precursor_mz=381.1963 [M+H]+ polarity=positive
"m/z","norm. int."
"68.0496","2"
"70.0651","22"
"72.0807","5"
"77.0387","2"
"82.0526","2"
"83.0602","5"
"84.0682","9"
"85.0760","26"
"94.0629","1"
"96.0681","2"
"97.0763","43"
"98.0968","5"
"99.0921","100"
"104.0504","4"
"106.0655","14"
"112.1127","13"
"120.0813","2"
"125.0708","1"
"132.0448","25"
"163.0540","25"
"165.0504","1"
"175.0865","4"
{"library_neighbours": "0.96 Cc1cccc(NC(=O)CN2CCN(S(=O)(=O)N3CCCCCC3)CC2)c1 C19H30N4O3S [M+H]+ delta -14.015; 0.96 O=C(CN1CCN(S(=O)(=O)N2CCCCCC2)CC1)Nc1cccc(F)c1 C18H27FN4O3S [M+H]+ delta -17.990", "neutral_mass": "380.1882", "formula": "C18H28N4O3S", "precursor_ion": "C18H29N4O3S+", "fragments": "132.0448 C8H6NO+, 106.0655 C7H8N+, 99.0921 C5H11N2+, 98.0968 C6H12N+, 97.0763 C5H9N2+, 85.0760 C4H9N2+, 84.0682 C4H8N2+, 70.0651 C4H8N+", "smiles": "O=C(CN1CCN(S(=O)(=O)N2CCCCCC2)CC1)Nc1ccccc1", "name": "2-[4-(azepane-1-sulfonyl)piperazin-1-yl]-N-phenylacetamide", "instrument": "Bruker timsTOF Pro 2", "collision_energy": "60 eV", "ccs": "196.6"}
